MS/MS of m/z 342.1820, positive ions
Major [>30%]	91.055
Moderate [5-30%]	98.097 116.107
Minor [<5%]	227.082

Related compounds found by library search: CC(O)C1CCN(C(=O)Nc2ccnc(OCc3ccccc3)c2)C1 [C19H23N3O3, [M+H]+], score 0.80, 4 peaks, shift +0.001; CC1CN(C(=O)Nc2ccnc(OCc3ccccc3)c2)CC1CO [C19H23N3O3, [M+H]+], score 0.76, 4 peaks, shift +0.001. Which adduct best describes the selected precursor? [M+H]+. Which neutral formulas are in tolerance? C19H23N3O3 (+2.3 ppm), C17H20FN7 (-5.0 ppm), C19H26ClF2N (+7.4 ppm), C12H28FN5OS2 (+8.2 ppm); 41 CHNOPSFCl formulas within 10 ppm. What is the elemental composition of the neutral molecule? C19H23N3O3. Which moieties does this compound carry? urea; benzene ring; pyridine; morpholine. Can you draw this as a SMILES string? CC1CN(C(=O)Nc2cccn(Cc3ccccc3)c2=O)CC(C)O1. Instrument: Bruker timsTOF Pro 2. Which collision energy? 40 eV. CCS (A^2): 186.4.
